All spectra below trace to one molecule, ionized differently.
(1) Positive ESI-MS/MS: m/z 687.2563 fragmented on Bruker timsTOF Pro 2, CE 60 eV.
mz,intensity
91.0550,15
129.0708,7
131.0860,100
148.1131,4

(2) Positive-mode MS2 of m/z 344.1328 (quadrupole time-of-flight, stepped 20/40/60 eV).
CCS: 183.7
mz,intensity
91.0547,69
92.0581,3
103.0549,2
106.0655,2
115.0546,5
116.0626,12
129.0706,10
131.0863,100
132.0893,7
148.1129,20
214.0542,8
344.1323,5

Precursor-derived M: 343.1245 from 687.2563 as [2M+H]+, 343.1255 from 344.1328 as [M+H]+.
{"formula": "C19H21NO3S", "fragments": "from the [M+H]+ precursor, 148.1129 C10H14N+, 131.0863 C10H11+, 129.0706 C10H9+, 116.0626 C9H8+, 91.0547 C7H7+", "smiles": "Cc1cccc(S(=O)(=O)CC(=O)NC(c2ccccc2)C2CC2)c1"}
